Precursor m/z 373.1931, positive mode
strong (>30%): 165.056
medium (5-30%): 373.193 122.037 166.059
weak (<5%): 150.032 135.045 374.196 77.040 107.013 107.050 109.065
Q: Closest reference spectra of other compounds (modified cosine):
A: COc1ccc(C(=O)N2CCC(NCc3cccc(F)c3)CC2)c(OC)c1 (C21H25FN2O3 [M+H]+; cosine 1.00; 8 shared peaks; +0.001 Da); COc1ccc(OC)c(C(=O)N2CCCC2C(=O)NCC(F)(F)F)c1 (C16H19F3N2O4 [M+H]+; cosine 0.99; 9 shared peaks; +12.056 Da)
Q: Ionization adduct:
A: [M+H]+
Q: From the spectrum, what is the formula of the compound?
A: C21H25FN2O3
Q: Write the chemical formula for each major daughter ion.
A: 165.056 C9H9O3+
Q: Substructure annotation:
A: amide; methoxy; secondary amine; benzene ring; piperidine; aryl fluoride
Q: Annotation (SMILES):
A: COc1ccc(C(=O)N2CCC(NCc3ccccc3F)CC2)c(OC)c1
Q: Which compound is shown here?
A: 1-(2,4-dimethoxybenzoyl)-N-[(2-fluorophenyl)methyl]piperidin-4-amine
Q: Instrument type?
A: Bruker timsTOF Pro 2
Q: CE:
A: 20/40/60 eV combined
Q: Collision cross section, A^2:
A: 185.1
